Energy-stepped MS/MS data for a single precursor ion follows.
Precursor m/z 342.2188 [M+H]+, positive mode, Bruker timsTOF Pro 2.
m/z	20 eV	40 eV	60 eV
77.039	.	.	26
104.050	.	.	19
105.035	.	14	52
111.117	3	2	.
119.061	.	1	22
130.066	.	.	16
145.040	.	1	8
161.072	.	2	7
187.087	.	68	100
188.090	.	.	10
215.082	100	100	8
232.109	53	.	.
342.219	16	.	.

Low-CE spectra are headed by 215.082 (C12H11N2O2+); high-CE spectra are headed by 187.087 (C11H11N2O+).
Q: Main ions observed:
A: 232.109 C12H14N3O2+; 215.082 C12H11N2O2+; 187.087 C11H11N2O+; 119.061 C7H7N2+; 77.039 C6H5+
Q: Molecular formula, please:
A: C20H27N3O2
Q: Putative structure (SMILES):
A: CC1CCC(C)(NC(=O)CCCc2nnc(-c3ccccc3)o2)CC1
